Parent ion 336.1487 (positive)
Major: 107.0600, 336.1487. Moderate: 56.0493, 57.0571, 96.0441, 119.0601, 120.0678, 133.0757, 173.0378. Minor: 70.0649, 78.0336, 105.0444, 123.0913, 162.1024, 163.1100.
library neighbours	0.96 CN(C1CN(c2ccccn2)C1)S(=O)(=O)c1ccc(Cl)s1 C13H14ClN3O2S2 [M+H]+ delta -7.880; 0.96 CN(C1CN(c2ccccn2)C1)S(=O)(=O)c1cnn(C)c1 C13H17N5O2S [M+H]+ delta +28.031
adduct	[M+H]+
candidate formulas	C15H21N5O2S (-0.5 ppm), C10H22ClN9S (+2.0 ppm), C23H17N3 (-2.5 ppm), C12H22FN5O3S (-3.9 ppm), C16H22N3O3P (+4.6 ppm); 23 CHNOPSFCl formulas within 5 ppm
formula	C15H21N5O2S
groups	sulfonamide; pyridine; pyrazole
smiles	Cc1nn(C)c(C)c1S(=O)(=O)N(C)C1CN(c2ccccn2)C1
instrument	Orbitrap ID-X
collision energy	stepped or merged NCE 20/45/60
